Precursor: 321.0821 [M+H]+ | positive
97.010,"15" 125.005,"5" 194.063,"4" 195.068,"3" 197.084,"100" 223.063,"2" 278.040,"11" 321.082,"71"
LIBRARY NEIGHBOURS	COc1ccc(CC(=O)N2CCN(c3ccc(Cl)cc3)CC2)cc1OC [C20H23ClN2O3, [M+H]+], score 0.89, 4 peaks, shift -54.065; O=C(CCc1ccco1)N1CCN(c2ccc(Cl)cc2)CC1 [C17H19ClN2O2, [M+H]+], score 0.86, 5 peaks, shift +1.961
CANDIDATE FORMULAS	C14H10F6N2 (0.0 ppm), C16H17ClN2OS (-0.6 ppm), C15H19Cl2FO2 (+0.7 ppm), C11H17ClF4N2S (+3.5 ppm), C10H21FO6S2 (-4.8 ppm); 35 CHNOPSFCl formulas within 5 ppm
FORMULA	C16H17ClN2OS
FRAGMENTS	278.040 C14H13ClNOS+; 197.084 C10H14ClN2+; 195.068 C10H12ClN2+; 194.063 C10H12NOS+; 125.005 C6H5OS+; 97.010 C5H5S+
SMILES	O=C(Cc1cccs1)N1CCN(c2cccc(Cl)c2)CC1
NAME	1-(3-chlorophenyl)-4-(2-thienylacetyl)piperazine
INSTRUMENT	Orbitrap ID-X
COLLISION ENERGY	NCE 20
